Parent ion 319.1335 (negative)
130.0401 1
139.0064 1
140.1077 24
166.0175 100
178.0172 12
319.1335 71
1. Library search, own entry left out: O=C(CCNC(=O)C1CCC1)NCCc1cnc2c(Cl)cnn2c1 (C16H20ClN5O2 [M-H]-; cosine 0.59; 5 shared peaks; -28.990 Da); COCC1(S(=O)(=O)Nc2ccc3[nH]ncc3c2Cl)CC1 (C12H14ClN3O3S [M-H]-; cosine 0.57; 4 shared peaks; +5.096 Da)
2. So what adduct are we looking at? [M-H]-
3. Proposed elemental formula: C16H21ClN4O
4. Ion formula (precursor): C16H20ClN4O-
5. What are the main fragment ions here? 178.0172 C8H5ClN3-, 166.0175 C7H5ClN3-, 140.1077 C8H14NO-
6. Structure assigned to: N-(2-{3-chloropyrazolo[1,5-a]pyrimidin-6-yl}ethyl)-2-cyclobutyl-2-methylpropanamide
7. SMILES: CC(C)(C(=O)NCCc1cnc2c(Cl)cnn2c1)C1CCC1
8. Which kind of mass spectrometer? Bruker timsTOF Pro 2
9. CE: 20 eV
10. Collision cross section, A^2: 178.1
